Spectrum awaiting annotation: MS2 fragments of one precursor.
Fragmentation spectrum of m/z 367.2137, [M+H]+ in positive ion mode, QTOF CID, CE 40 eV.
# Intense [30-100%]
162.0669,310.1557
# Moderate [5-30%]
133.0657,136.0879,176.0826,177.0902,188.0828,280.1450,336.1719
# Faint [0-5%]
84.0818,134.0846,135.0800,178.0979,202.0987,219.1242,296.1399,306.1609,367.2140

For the [M+H]+ case the neutral comes to 367.2137 - 1.0073 = 366.2064 Da.
40 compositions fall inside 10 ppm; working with C21H26N4O2 (+2.3 ppm; RDBE 11).
Assign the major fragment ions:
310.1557 C18H20N3O2+, loss of C3H7N
280.1450 C17H18N3O+, loss of C4H9NO
176.0826 C9H10N3O+, loss of C12H17NO
162.0669 C8H8N3O+, loss of C13H19NO
133.0657 C9H9O+, loss of C12H18N4O
Record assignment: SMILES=CN1CCN(c2ccc(NC(=O)CC3OCCc4ccccc43)cn2)CC1; formula=C21H26N4O2
